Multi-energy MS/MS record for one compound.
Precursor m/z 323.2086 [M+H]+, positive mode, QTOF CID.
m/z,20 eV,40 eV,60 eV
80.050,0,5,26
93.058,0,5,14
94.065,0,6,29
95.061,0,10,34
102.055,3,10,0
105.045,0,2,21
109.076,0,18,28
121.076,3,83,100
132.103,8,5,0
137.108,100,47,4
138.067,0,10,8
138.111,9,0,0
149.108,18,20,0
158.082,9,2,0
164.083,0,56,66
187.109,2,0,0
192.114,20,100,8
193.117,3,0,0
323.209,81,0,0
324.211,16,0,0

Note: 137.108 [C8H13N2+] is the top peak at low CE, replaced by 121.076 [C7H9N2+] once the energy is high.
Fragments	192.114 C10H14N3O+; 164.083 C8H10N3O+; 149.108 C9H13N2+; 137.108 C8H13N2+; 121.076 C7H9N2+; 109.076 C6H9N2+; 105.045 C6H5N2+; 95.061 C5H7N2+
Formula	C16H26N4O3
Smiles	COCC1CN(C(=O)NCc2c(C3CCC3)cnn2C)CCO1
